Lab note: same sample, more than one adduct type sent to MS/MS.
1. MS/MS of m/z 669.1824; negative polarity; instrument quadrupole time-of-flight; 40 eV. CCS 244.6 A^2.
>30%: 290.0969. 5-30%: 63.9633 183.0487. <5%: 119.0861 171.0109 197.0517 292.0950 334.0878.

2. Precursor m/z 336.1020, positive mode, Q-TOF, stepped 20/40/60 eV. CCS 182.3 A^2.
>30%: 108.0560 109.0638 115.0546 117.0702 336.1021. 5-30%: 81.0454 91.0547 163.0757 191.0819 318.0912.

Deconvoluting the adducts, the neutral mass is 335.0948 from 669.1824 as [2M-H]-; 335.0947 from 336.1020 as [M+H]+.
- Give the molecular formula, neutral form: C15H17N3O4S
- Exercise: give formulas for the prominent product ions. from the [M+H]+ precursor, 318.0912 C15H16N3O3S+, 163.0757 C10H11O2+, 117.0702 C9H9+, 115.0546 C9H7+, 108.0560 C5H6N3+
- Write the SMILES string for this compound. CC(C)(C(=O)O)c1ccc(S(=O)(=O)NCc2ncccn2)cc1
- Name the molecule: 2-methyl-2-(4-{[(pyrimidin-2-yl)methyl]sulfamoyl}phenyl)propanoic acid
